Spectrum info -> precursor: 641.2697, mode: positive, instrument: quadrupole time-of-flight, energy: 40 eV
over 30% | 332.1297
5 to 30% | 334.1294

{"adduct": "[2M+Na]+", "neutral_mass": "309.1399", "formula": "C16H23NO3S", "fragments": "332.1297 C16H23NNaO3S+"}
